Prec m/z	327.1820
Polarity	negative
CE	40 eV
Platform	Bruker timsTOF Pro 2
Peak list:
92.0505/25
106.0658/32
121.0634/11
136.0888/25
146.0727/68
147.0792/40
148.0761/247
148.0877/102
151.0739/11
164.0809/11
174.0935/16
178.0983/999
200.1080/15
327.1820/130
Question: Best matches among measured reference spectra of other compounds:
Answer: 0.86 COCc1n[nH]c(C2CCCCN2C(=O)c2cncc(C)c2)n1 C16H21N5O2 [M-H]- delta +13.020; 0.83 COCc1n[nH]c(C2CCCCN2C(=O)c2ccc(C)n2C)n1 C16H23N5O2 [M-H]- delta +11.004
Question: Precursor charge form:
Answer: [M-H]-
Question: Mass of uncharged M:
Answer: 328.1899
Question: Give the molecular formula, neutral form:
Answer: C18H24N4O2
Question: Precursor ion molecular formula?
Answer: C18H23N4O2-
Question: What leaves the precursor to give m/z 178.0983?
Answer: C9H11NO
Question: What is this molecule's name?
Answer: 1-(2,5-dimethylbenzoyl)-2-[3-(methoxymethyl)-1H-1,2,4-triazol-5-yl]piperidine
Question: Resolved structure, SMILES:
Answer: COCc1n[nH]c(C2CCCCN2C(=O)c2cc(C)ccc2C)n1
